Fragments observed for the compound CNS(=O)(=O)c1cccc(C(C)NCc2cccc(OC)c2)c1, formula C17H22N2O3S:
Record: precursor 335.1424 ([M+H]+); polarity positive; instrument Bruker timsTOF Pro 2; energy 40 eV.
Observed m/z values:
 Peak m/z        RA
===================
  91.0549      0.43
  93.9944      0.08
  95.0508      0.08
 105.0644      0.09
 105.0700      0.16
 121.0659      1.00
 150.0915      0.09
 169.0315      0.09
